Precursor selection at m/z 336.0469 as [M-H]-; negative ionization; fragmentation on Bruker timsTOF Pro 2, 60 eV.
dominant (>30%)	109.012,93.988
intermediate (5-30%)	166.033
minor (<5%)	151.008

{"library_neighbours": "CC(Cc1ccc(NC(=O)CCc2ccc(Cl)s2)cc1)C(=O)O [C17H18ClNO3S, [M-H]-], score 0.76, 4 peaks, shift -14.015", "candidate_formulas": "C16H16ClNO3S (+0.7 ppm), C12H16ClNO8 (-6.7 ppm), C8H21Cl2N5OS2 (-6.8 ppm), C9H15N5O5S2 (+8.1 ppm); 98 CHNOPSFCl formulas within 10 ppm", "formula": "C16H16ClNO3S", "fragments": "166.033 C8H8NOS-; 151.008 C7H5NOS-; 109.012 C6H5S-; 93.988 C5H2S-", "groups": "carboxylic acid; amide; benzene ring; thiophene; aryl chloride", "smiles": "CN(Cc1ccc(C(=O)O)cc1)C(=O)CCc1ccc(Cl)s1"}
